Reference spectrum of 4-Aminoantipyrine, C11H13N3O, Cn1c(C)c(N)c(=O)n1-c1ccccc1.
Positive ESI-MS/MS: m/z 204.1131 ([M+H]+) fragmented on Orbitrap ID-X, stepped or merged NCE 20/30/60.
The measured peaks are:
#m/z (Th)	I	Annotation
42.0338	39
44.0494	25
56.0494	999
58.0650	29
83.0602	131	C4H7N2+
85.0759	82	C4H9N2+
94.0650	120
95.0490	47
104.0493	29
111.0552	31	C5H7N2O+
146.0601	44
159.0918	112	C10H11N2+
173.0713	25	C10H9N2O+
187.0869	86	C11H11N2O+
189.0900	24	C10H11N3O+
204.1136	219	C11H14N3O+
